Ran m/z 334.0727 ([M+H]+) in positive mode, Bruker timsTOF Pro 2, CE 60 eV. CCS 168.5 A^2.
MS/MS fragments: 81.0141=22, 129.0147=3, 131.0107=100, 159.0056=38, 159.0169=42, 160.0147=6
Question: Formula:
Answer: C14H14F3NO3S
Question: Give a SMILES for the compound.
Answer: O=C(c1cc(F)c(F)c(F)c1)N(C1CC1)C1CCS(=O)(=O)C1
Question: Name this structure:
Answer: N-cyclopropyl-N-(1,1-dioxo-1lambda6-thiolan-3-yl)-3,4,5-trifluorobenzamide
